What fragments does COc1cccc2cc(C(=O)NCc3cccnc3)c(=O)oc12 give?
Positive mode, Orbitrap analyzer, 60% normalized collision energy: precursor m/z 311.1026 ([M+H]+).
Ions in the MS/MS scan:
# STRONG [>30%]
92.0490
# MEDIUM [5-30%]
65.0381 / 110.0595 / 117.0330 / 119.0486 / 175.0387 / 203.0338
# WEAK [<5%]
89.0381 / 91.0537 / 107.0599 / 135.0436 / 135.0550
